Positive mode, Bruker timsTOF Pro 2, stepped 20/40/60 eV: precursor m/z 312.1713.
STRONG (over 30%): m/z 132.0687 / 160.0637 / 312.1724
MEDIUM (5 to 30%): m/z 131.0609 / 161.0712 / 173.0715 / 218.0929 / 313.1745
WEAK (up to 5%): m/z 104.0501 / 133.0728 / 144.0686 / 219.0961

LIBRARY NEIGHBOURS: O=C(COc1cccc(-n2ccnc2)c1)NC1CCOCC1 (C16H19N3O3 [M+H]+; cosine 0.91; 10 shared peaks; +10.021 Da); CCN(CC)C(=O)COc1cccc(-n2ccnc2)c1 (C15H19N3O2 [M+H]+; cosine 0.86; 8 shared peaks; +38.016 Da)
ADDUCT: [M+H]+
FORMULA: C18H21N3O2
PRECURSOR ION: C18H22N3O2+
SMILES: O=C(COc1cccc(-n2ccnc2)c1)NC(C1CC1)C1CC1
